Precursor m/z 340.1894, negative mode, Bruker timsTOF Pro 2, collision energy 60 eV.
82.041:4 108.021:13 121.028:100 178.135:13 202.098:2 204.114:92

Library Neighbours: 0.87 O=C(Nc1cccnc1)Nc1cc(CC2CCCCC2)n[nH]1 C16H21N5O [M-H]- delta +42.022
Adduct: [M-H]-
Formula: C17H23N7O
Groups: nitrile, urea, pyrazole
Name: 3-[1-(2-cyanoethyl)-1H-pyrazol-3-yl]-1-[3-(cyclohexylmethyl)-1H-pyrazol-5-yl]urea
Smiles: N#CCCn1ccc(NC(=O)Nc2cc(CC3CCCCC3)n[nH]2)n1
